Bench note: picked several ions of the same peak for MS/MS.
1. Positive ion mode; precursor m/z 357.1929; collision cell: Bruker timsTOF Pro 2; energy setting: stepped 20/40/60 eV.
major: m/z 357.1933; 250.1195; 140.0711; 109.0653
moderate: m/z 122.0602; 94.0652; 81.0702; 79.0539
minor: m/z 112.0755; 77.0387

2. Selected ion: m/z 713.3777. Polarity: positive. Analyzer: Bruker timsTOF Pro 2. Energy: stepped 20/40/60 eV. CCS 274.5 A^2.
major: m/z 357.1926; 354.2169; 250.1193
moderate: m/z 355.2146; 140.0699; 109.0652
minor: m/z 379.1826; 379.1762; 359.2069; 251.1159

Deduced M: 356.1856 from 357.1929 as [M+H]+, 356.1852 from 713.3777 as [2M+H]+.
Predicted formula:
C19H24N4O3
Determine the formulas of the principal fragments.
from the [2M+H]+ precursor, 357.1926 C19H25N4O3+, 109.0652 C7H9O+
Inferred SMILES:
CC1=C(C(=O)N2CC(N3CC(c4nc(C5CC5)no4)CC3=O)C2)CCC1
